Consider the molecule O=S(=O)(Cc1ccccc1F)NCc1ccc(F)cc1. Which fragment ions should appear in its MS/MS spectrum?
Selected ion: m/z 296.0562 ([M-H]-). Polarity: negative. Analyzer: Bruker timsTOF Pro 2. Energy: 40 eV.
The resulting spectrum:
mz, RA, label
228.0814, 0.171, 
227.0712, 0.021, 
226.0716, 0.024, C14H12NS-
210.0719, 0.912, 
200.0874, 0.210, 
198.0717, 0.075, 
178.0643, 0.022, 
167.0036, 0.149, C7H5NO2S-
151.9980, 0.030, C7H3FNS-
150.0020, 0.129, C7H4NOS-
132.0460, 0.029, 
132.0395, 0.021, 
120.0261, 0.035, 
116.0502, 0.854, 
109.0453, 0.834, C7H6F-
104.0500, 0.055, C7H6N-
95.0300, 1.000, C6H4F-
77.0394, 0.058, C6H5-
63.9626, 0.663, O2S-
Collision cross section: 163.7
